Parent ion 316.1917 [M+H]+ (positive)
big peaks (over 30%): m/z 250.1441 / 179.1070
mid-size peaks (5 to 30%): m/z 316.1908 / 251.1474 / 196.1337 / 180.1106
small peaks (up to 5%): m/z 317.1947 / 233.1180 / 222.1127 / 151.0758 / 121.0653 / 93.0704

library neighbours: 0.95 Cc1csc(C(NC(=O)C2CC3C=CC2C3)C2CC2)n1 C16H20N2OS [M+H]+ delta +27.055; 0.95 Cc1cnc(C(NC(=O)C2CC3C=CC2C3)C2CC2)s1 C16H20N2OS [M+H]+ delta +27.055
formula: C19H25NO3
diagnostic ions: 121.0653 = methoxybenzyl
rdbe: 8
smiles: COc1ccc(CC(C)NC(=O)C2CC3C=CC2C3)cc1OC
instrument: Bruker timsTOF Pro 2
collision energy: 20 eV
ccs: 174.9
